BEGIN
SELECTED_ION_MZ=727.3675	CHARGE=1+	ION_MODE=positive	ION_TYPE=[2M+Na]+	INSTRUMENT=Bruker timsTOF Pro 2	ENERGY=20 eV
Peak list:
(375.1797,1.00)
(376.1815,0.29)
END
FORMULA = C20H24N4O2
PRECURSOR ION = C40H48N8NaO4+
